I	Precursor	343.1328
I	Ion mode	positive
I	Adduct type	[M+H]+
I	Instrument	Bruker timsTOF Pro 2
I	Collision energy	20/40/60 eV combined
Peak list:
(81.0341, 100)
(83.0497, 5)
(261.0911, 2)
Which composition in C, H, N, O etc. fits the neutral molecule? C15H22N2O5S. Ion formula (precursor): C15H23N2O5S+. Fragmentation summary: 83.0497 C5H7O+; 81.0341 C5H5O+. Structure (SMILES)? CC1CC1C(=O)N1CCOC(CS(=O)(=O)NCc2ccco2)C1.
